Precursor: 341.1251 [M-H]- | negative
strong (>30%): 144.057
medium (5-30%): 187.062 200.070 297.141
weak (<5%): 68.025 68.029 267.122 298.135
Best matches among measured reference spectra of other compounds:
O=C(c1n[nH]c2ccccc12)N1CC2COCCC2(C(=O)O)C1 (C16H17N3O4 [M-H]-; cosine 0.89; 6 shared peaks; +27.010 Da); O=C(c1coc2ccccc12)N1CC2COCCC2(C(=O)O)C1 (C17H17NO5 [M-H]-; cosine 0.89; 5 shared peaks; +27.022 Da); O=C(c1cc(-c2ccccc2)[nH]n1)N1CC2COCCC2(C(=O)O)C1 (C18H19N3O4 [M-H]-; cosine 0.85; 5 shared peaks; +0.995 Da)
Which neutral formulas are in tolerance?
C15H26ClF2O2P (-0.9 ppm), C17H18N4O4 (-1.3 ppm), C18H19FN4S (+2.7 ppm), C11H20F2N4O6 (-7.9 ppm); 66 CHNOPSFCl formulas within 10 ppm
What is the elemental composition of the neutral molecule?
C17H18N4O4
Functional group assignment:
carboxylic acid, amide, benzene ring, pyrrolidine
Top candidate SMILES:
N1(C(=O)c2ccc(-n3cnnc3)cc2)CC2COCCC2(C(=O)O)C1
Which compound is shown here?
(3aS,7aS)-2-[4-(4H-1,2,4-triazol-4-yl)benzoyl]-octahydropyrano[3,4-c]pyrrole-7a-carboxylic acid
Instrument:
Bruker timsTOF Pro 2
Which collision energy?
40 eV
Collision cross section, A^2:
189.0
